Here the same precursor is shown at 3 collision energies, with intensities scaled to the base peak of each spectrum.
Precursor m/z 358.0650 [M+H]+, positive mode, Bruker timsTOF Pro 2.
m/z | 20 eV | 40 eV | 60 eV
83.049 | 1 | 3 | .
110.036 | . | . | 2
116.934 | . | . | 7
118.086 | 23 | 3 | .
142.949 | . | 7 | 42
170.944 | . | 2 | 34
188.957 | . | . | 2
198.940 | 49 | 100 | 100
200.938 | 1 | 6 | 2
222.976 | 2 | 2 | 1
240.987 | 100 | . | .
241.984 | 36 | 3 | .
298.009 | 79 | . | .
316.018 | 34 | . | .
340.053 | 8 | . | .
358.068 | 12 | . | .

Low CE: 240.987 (C10H10BrO2+) most intense. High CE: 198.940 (C7H4BrO2+) most intense.
Q: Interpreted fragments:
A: 316.018 C12H15BrNO4+; 298.009 C12H13BrNO3+; 241.984 C9H9BrNO2+; 240.987 C10H10BrO2+; 198.940 C7H4BrO2+; 170.944 C6H4BrO+; 142.949 C5H4Br+; 118.086 C5H12NO2+
Q: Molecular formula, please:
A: C15H20BrNO4
Q: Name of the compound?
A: 3-{[4-bromo-2-(propan-2-yloxy)phenyl]formamido}-2-methylbutanoic acid
Q: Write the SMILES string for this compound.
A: CC(C)Oc1cc(Br)ccc1C(=O)NC(C)C(C)C(=O)O
